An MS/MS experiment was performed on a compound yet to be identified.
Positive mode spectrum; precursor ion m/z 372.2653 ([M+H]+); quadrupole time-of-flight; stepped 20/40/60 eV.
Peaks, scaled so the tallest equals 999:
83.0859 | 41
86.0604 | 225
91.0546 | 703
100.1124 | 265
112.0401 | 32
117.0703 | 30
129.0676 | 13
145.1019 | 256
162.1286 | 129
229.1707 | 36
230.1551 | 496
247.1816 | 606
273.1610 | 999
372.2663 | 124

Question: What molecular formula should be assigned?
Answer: C22H33N3O2
Question: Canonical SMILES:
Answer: O=C(CCCNC(=O)NC1CCCCC1)NCC1(c2ccccc2)CCC1
